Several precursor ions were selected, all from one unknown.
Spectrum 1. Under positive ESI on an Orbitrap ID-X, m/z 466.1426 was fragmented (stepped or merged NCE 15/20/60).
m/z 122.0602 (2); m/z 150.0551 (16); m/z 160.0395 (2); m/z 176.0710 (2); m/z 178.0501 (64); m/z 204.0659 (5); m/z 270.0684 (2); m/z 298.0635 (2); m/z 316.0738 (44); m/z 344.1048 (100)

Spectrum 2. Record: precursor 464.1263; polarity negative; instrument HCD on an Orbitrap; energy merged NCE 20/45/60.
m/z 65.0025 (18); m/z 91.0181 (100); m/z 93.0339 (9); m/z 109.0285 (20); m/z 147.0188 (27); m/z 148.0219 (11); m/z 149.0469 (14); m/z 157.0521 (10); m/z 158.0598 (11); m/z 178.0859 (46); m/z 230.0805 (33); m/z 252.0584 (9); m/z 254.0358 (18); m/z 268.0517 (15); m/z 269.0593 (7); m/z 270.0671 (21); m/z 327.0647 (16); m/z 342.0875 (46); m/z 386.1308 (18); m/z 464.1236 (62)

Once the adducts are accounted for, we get 465.1353 from 466.1426 as [M+H]+; 465.1336 from 464.1263 as [M-H]-.
- Deduce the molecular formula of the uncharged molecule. C26H24ClNO5
- For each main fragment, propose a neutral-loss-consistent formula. from the [M-H]- precursor, 342.0875 C19H17ClNO3-, 270.0671 C16H13ClNO-, 178.0859 C10H12NO2-, 109.0285 C6H5O2-, 91.0181 C6H3O-
- What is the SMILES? CCOC(=O)C1=C(C)NC2=C(C(=O)CC(c3ccc(Cl)cc3)C2)C1c1ccc2c(c1)OCO2
